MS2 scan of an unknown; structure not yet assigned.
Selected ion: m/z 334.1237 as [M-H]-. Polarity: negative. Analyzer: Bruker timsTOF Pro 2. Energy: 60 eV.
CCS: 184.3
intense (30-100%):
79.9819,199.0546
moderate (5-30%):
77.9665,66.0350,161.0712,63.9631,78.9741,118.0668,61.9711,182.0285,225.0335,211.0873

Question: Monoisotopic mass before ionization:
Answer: 335.1304
Question: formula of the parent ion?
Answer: C16H20N3O3S-
Question: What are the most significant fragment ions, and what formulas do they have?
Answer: 199.0546 C8H11N2O2S-; 79.9819 H2NO2S-; 77.9665 NO2S-
Question: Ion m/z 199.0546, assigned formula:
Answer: C8H11N2O2S-
Question: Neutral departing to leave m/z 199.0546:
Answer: C8H9NO
Question: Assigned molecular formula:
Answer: C16H21N3O3S
Question: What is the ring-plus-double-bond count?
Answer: 8
Question: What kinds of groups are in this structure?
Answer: amide, sulfonamide, benzene ring
Question: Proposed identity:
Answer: N-(4-ethyl-3-sulfamoylphenyl)-1-(propan-2-yl)-1H-pyrrole-2-carboxamide
Question: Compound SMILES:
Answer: CCc1ccc(NC(=O)c2cccn2C(C)C)cc1S(N)(=O)=O
